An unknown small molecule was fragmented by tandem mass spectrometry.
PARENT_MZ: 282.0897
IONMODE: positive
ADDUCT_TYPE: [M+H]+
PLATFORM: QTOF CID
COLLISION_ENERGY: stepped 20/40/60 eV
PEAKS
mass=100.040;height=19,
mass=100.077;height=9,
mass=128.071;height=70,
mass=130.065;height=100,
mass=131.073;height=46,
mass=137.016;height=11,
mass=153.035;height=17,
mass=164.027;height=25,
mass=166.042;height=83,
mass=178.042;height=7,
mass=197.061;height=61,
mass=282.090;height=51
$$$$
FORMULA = C14H16ClNO3
SMILES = O=C1OCCC1N1CCOC(c2ccc(Cl)cc2)C1
